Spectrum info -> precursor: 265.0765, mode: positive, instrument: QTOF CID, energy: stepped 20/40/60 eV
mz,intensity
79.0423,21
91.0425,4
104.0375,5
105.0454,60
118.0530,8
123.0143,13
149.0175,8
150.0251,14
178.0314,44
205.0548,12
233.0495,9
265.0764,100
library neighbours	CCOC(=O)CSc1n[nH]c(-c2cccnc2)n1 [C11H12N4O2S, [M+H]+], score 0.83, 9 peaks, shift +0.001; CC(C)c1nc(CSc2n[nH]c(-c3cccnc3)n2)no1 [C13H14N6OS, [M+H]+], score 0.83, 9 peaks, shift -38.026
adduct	[M+H]+
candidate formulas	C19H8N2 (+1.8 ppm), C11H18ClO3P (+3.8 ppm), C11H12N4O2S (+4.3 ppm), C9H14FN2O4P (+6.4 ppm); 31 CHNOPSFCl formulas within 10 ppm
formula	C11H12N4O2S
fragments	233.0495 C10H9N4OS+, 205.0548 C9H9N4S+, 79.0423 C5H5N+
groups	ester, methoxy, thioether, pyridine
smiles	O(C)C(=O)C(C)Sc1n[nH]c(-c2cccnc2)n1
